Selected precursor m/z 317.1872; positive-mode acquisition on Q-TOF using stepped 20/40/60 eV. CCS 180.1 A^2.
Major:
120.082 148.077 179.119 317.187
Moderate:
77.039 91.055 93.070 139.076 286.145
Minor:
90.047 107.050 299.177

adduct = [M+H]+
formula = C18H24N2O3
fragments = 286.145 C17H20NO3+, 179.119 C10H15N2O+, 148.077 C9H10NO+, 120.082 C8H10N+, 91.055 C7H7+
smiles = CNC(=O)c1ccc(CN(C)C(=O)C2CC23CCOCC3)cc1
name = N-methyl-N-{[4-(methylcarbamoyl)phenyl]methyl}-6-oxaspiro[2.5]octane-1-carboxamide
